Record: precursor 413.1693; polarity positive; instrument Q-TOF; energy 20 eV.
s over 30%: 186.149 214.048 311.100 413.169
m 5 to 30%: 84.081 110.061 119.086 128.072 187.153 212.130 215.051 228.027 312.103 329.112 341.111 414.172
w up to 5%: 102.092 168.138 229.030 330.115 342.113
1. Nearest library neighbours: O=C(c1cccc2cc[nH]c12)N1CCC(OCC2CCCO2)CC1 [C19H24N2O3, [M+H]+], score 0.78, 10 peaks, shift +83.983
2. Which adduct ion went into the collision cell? [M+H]+
3. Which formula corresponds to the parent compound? C20H23F3N2O4
4. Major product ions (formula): 341.111 C16H16F3N2O3+; 329.112 C15H16F3N2O3+; 311.100 C15H14F3N2O2+; 228.027 C10H5F3NO2+; 186.149 C10H20NO2+
5. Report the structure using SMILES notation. O=C(c1cc2ccc(OC(F)(F)F)cc2[nH]1)N1CCC(OC2CCOCC2)CC1
